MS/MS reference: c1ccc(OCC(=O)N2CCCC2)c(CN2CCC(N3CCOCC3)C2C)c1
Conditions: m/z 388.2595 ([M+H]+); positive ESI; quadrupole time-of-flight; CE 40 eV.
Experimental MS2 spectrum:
84.081: 14 | 91.055: 14 | 112.076: 22 | 121.065: 95 | 190.123: 100 | 218.118: 59 | 301.192: 12 | 388.261: 15
